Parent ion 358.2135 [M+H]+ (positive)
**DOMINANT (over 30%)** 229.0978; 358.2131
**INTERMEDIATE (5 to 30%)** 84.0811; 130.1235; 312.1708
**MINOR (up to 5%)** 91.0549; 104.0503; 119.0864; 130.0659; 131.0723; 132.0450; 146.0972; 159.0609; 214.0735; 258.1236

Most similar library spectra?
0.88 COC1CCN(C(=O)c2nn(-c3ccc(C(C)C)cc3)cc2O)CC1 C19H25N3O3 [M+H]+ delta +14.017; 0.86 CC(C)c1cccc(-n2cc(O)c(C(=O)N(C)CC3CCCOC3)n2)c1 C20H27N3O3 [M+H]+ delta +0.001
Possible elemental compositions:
C20H27N3O3 (+2.7 ppm), C18H24FN7 (-4.2 ppm), C16H31F3NO2P (+5.0 ppm), C13H32FN5OS2 (+8.4 ppm); 41 CHNOPSFCl formulas within 10 ppm
Proposed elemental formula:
C20H27N3O3
Top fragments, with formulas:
312.1708 C18H22N3O2+; 229.0978 C13H13N2O2+; 130.1235 C7H16NO+; 119.0864 C9H11+; 91.0549 C7H7+; 84.0811 C5H10N+
Which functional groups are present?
amide; benzene ring; piperidine; pyrazole
Annotation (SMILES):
CCOC1CCN(C(=O)c2nn(-c3cccc(C(C)C)c3)cc2O)CC1
Instrument:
Bruker timsTOF Pro 2
Collision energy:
20/40/60 eV combined
CCS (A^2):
195.6
